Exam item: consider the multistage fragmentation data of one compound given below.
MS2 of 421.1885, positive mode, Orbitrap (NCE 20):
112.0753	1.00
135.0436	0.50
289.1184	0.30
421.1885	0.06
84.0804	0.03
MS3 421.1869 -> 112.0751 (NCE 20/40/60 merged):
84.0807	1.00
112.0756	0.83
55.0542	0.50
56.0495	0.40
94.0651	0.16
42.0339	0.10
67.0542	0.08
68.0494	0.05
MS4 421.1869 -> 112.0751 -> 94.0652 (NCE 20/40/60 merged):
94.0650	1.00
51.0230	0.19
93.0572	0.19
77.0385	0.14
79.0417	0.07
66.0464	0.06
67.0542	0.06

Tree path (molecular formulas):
C23H25N4O4+ -(C17H15N3O3)-> C6H10NO+ -(H2O)-> C6H8N+
Which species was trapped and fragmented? [M+H]+. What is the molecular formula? C23H24N4O4. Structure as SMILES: Cc1ccccc1-c1noc(N2CCC(C(=O)NCc3ccc4c(c3)OCO4)CC2)n1. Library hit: N-[(2H-1,3-BENZODIOXOL-5-YL)METHYL]-1-[3-(2-METHYLPHENYL)-1,2,4-OXADIAZOL-5-YL]PIPERIDINE-4-CARBOXAMIDE.
